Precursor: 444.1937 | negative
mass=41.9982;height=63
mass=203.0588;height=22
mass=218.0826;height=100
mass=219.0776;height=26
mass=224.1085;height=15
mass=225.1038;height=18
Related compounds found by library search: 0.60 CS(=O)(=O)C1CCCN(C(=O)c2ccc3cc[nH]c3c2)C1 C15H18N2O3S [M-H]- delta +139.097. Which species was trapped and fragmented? [M-H]-. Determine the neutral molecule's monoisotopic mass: 445.2002. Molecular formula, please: C26H27N3O4. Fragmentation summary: 225.1038 C14H13N2O-; 224.1085 C15H14NO-; 219.0776 C11H11N2O3-; 218.0826 C12H12NO3-; 203.0588 C11H9NO3-; 41.9982 CNO-. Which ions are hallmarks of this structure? 41.9982 = cyanate. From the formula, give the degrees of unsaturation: 15. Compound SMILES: COc1ccc(N2CC(NC(=O)NC(c3ccccc3)c3ccccc3)CC2=O)cc1OC. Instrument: Orbitrap ID-X. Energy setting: 30% (normalized).
